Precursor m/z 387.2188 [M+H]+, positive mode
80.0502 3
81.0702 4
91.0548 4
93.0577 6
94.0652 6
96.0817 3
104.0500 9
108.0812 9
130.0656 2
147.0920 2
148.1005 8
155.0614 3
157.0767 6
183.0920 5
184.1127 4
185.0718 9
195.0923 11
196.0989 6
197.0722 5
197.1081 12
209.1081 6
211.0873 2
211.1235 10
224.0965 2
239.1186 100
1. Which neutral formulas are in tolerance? C22H31N2O2P (-2.0 ppm), C24H26N4O (+2.2 ppm), C22H36Cl2O (-7.2 ppm), C15H34N2O7S (+7.4 ppm); 63 CHNOPSFCl formulas within 10 ppm
2. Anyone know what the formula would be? C24H26N4O
3. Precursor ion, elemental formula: C24H27N4O+
4. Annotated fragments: 239.1186 C15H15N2O+; 211.1235 C14H15N2+; 197.1081 C13H13N2+; 195.0923 C13H11N2+; 185.0718 C11H9N2O+; 148.1005 C9H12N2+; 108.0812 C7H10N+; 104.0500 C7H6N+
5. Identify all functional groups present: amide, benzene ring, pyridine, pyrrolidine, imidazole
6. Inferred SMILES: C1CCCCn2c(-c3ccccc3)nc(C(=O)N3CCCC3c3ccncc3)c21
7. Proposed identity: 4-(1-{3-phenyl-5H,6H,7H,8H,9H-imidazo[1,5-a]azepine-1-carbonyl}pyrrolidin-2-yl)pyridine
8. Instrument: Bruker timsTOF Pro 2
9. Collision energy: 60 eV
10. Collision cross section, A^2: 194.1
